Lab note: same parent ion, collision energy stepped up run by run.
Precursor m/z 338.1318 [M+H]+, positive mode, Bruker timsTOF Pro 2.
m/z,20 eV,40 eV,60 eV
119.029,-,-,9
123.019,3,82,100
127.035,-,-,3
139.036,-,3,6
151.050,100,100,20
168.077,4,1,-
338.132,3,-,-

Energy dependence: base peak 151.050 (C7H7N2O2+) at low CE -> 123.019 (C5H3N2O2+) at high CE.
{"formula": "C16H17F2N3O3", "smiles": "COCC(NC(=O)c1cnn2c1OCCC2)c1ccc(F)c(F)c1"}
